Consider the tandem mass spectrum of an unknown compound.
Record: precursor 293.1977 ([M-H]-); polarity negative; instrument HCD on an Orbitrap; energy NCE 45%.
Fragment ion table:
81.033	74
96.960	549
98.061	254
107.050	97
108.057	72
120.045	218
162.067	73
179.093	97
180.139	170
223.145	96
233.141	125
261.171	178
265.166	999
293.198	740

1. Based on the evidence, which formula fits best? C15H26N4O2
2. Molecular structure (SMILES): CCC(CC)(CNC(=O)C1(Cc2cn[nH]n2)CCC1)OC
3. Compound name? N-(2-ethyl-2-methoxybutyl)-1-[(1H-1,2,3-triazol-5-yl)methyl]cyclobutane-1-carboxamide
